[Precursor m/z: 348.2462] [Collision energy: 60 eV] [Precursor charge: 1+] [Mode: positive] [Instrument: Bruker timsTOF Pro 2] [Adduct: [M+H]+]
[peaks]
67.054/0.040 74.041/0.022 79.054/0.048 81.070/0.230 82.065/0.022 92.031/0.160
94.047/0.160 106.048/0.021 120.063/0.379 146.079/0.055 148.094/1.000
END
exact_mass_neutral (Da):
347.2384
Q: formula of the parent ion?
C17H32F2N3O2+
For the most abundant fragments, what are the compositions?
148.094 C7H12F2N+; 120.063 C5H8F2N+; 81.070 C6H9+
Looking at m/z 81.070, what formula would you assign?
C6H9+
Precursor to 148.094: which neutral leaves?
C10H20N2O2
Elemental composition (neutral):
C17H31F2N3O2
How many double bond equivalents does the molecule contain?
3
Substructures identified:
alcohol, tertiary amine, urea, piperidine
Structure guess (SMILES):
CC(CO)(NC(=O)NC1CCN(CC(F)F)CC1)C1CCCCC1
Name:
1-(2-cyclohexyl-1-hydroxypropan-2-yl)-3-[1-(2,2-difluoroethyl)piperidin-4-yl]urea
